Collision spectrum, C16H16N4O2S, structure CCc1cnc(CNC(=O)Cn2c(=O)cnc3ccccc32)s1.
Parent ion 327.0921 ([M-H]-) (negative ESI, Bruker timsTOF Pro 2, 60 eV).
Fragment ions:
TALL, > 30 %: [102.0353 / 117.0456 [C7H5N2-] / 129.0455 / 130.0530 [C8H6N2-] / 131.0616 [C8H7N2-] / 145.0406 [C8H5N2O-]]
MEDIUM, 5–30 %: [77.0405 / 104.0505]
CCS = 175.6
